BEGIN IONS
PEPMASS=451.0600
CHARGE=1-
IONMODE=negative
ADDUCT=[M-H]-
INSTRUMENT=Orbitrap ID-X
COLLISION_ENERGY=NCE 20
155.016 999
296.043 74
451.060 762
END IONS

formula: C20H18F2N2O4S2
smiles: Cc1ccc(S(=O)(=O)Nc2cc(F)c(F)cc2NS(=O)(=O)c2ccc(C)cc2)cc1
